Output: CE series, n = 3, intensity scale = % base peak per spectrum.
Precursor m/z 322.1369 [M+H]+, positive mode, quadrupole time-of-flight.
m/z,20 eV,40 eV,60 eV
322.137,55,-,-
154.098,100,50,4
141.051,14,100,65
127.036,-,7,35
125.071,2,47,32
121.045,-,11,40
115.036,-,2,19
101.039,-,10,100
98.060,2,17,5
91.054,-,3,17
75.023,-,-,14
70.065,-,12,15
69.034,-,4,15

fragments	141.051 C8H7F2+; 127.036 C7H5F2+; 125.071 C6H9N2O+; 121.045 C8H6F+; 115.036 C6H5F2+; 101.039 C8H5+; 98.060 C5H8NO+; 91.054 C7H7+
formula	C16H17F2N3O2
smiles	Cc1noc(C2CCN(C(=O)CCc3cccc(F)c3F)C2)n1
